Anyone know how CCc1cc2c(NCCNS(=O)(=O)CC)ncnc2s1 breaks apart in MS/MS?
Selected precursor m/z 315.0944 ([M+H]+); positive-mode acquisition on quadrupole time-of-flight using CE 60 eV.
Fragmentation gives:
m/z;Abund;annotation
122.006;11;
136.022;9;
137.023;18;
138.031;7;
148.009;13;C7H4N2S+
149.017;35;C7H5N2S+
150.025;19;C7H6N2S+
151.028;18;
163.033;37;C8H7N2S+
164.041;100;C8H8N2S+
177.036;25;
178.043;13;C8H8N3S+
180.059;16;C8H10N3S+
190.043;12;C9H8N3S+
191.051;21;
192.059;71;C9H10N3S+
